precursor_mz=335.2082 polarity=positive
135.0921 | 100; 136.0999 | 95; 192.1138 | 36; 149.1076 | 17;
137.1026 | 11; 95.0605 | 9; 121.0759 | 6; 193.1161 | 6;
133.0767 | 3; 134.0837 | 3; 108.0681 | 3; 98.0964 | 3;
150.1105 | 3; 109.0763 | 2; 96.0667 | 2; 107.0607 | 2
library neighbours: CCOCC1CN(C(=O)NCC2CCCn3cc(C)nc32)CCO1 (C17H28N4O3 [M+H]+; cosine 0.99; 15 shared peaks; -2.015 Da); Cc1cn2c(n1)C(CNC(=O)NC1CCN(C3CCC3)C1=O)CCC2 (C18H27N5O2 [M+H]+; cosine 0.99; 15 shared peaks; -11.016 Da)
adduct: [M+H]+
formula: C17H26N4O3
fragments: 192.1138 C10H14N3O+, 136.0999 C8H12N2+, 135.0921 C8H11N2+
rdbe: 7
smiles: Cc1cn2c(n1)C(CNC(=O)N1CC(C)CC(C(=O)O)C1)CCC2
instrument: Bruker timsTOF Pro 2
collision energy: 60 eV
ccs: 179.4
